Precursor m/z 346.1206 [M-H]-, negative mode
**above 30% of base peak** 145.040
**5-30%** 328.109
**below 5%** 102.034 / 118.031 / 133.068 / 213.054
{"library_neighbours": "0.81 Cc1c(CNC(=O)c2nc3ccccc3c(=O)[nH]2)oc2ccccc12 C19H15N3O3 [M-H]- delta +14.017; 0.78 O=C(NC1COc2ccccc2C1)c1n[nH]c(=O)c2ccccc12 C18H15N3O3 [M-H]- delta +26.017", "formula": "C20H17N3O3", "fragments": "328.109 C20H14N3O2-, 145.040 C8H5N2O-", "smiles": "Cc1c(C(C)NC(=O)c2nc3ccccc3c(=O)[nH]2)oc2ccccc12", "instrument": "Bruker timsTOF Pro 2", "collision_energy": "40 eV", "ccs": "204.6"}
